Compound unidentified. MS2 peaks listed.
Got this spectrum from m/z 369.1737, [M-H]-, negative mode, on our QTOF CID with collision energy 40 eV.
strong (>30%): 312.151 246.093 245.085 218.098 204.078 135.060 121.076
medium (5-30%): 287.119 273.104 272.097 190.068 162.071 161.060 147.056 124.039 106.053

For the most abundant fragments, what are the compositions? 312.151 C18H19FN3O-; 246.093 C14H13FNO2-; 204.078 C10H10N3O2-; 162.071 C10H9FN-; 135.060 C9H8F-; 124.039 C6H6NO2-; 121.076 C7H9N2-; 106.053 C6H6N2-
Assign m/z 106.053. C6H6N2-
Molecular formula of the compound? C20H23FN4O2
What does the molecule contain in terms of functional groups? amide; lactam; benzene ring; imidazole; aryl fluoride
Annotated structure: CN1C(=O)CC(C(=O)NCC2(c3cccc(F)c3)CC2)C1c1nccn1C
